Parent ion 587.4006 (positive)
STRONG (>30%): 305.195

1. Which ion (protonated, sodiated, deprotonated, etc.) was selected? [2M+Na]+
2. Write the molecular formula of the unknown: C14H26N4O2
3. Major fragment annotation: 305.195 C14H26N4NaO2+
4. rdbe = 4
5. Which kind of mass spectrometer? Bruker timsTOF Pro 2
6. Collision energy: 20/40/60 eV combined
7. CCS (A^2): 240.0
